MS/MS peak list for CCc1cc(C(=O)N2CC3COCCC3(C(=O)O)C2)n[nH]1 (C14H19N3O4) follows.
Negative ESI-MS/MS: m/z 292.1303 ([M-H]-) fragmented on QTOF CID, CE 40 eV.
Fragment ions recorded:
m/z (Th)  relative abundance  assignment
138.0668  100  C6H8N3O-
95.0610  54  C5H7N2-
248.1403  29  C13H18N3O2-
218.1300  21  C12H16N3O-
170.0815  4  C8H12NO3-
178.0978  4  C9H12N3O-
204.1142  4  C11H14N3O-
139.0647  3  C7H9NO2-
CCS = 171.1
